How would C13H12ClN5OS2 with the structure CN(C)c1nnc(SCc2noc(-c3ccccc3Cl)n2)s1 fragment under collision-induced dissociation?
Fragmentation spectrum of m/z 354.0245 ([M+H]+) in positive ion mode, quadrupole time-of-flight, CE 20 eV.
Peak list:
medium: m/z 138.9950 162.0162 [C4H8N3S2+] 160.0003 [C4H6N3S2+] 130.0438 [C4H8N3S+] 138.0109 174.0160 [C5H8N3S2+]
large: m/z 354.0247 [C13H13ClN5OS2+] 88.0216
CCS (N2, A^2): 172.4
